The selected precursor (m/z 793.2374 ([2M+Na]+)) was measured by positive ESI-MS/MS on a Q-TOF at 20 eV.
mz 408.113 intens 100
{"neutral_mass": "385.1238", "formula": "C20H17F2N3O3"}
